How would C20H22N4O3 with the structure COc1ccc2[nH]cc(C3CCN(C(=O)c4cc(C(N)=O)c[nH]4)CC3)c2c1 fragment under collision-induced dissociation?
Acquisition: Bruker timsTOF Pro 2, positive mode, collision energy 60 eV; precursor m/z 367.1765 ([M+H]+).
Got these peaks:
strong (>30%): 84.0808 94.0289 120.0082 137.0345
medium (5-30%): 82.0652 92.0126 133.0518 136.0757 148.0751 158.0604 160.0759 173.0832 186.0917 214.1236
weak (<5%): 66.0339 117.0565 130.0652 145.0519 198.0918 199.0989
